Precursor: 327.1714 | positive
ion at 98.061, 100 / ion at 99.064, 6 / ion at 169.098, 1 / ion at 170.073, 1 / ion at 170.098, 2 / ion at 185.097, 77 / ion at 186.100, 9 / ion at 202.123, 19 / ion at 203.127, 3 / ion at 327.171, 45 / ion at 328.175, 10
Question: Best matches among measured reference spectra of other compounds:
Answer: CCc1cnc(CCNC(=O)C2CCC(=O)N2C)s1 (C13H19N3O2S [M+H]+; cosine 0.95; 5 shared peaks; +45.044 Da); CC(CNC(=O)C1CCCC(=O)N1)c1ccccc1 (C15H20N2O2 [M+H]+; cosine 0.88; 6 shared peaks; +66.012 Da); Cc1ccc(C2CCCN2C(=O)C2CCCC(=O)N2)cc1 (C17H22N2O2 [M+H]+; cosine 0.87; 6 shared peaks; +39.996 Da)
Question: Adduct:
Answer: [M+H]+
Question: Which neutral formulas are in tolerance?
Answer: C14H25F3N2OS (+0.5 ppm), C12H22N8OS (+1.2 ppm), C19H22N2O3 (+3.3 ppm), C16H26ClF3O (+5.2 ppm), C14H28FO5P (-5.3 ppm); 39 CHNOPSFCl formulas within 10 ppm
Question: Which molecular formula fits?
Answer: C19H22N2O3
Question: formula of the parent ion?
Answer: C19H23N2O3+
Question: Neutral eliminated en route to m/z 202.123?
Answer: C6H7NO2
Question: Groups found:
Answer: amide, lactam, methoxy, benzene ring
Question: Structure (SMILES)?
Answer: COc1ccc2ccccc2c1CCNC(=O)C1CCC(=O)N1C
Question: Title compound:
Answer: (2S)-N-[2-(2-methoxynaphthalen-1-yl)ethyl]-1-methyl-5-oxopyrrolidine-2-carboxamide
Question: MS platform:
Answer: Bruker timsTOF Pro 2
Question: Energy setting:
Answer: 20 eV
Question: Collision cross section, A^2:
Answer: 178.0
